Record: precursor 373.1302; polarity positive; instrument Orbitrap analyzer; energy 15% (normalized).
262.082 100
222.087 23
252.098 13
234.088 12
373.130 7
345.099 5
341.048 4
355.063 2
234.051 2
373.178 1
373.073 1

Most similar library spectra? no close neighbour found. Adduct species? [M+H]+. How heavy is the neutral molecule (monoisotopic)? 372.1234. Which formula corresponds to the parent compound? C18H17FN4O4. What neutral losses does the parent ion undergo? C2H4 (ethylene) to 345.099. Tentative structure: CCOc1ccnc2c1c(=O)n(CC(=O)Nc1ccccc1F)c(=O)n2C.
